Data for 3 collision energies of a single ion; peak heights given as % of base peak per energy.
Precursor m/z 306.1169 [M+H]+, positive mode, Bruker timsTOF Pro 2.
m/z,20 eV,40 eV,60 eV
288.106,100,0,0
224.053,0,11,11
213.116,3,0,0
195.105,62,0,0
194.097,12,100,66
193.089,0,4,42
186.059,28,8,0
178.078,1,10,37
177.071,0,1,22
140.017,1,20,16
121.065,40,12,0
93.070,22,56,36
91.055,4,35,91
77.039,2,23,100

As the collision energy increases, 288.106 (C16H18NO2S+) gives way to 77.039 (C6H5+) as the dominant ion.
Question: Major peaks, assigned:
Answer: 288.106 C16H18NO2S+, 224.053 C14H10NS+, 194.097 C14H12N+, 186.059 C8H12NO2S+, 178.078 C14H10+, 177.071 C14H9+, 140.017 C6H6NOS+, 121.065 C8H9O+
Question: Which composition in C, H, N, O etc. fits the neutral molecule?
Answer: C16H19NO3S
Question: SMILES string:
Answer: CCS(=O)(=O)c1ccccc1NCc1ccccc1CO
